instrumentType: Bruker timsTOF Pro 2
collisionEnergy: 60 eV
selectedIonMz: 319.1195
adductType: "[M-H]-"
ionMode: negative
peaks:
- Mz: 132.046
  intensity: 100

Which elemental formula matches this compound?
C18H16N4O2
Precursor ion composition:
C18H15N4O2-
Structure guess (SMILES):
Cc1ccc2oc(C(=O)N(C)Cc3nc4ccccc4[nH]3)cc2n1
Which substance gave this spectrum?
N-[(1H-1,3-benzodiazol-2-yl)methyl]-N,5-dimethylfuro[3,2-b]pyridine-2-carboxamide
